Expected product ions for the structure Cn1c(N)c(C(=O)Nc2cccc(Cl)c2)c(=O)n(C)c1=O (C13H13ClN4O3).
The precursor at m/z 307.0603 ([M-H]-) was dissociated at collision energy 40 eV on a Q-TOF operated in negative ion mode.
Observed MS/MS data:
strong (>30%): 175.0067 97.0414 79.0308 154.0620 [C6H8N3O2-] 250.0397 [C11H9ClN3O2-] 126.0112 [C6H5ClN-]
medium (5-30%): 65.9995 64.0078
Ion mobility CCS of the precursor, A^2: 167.1
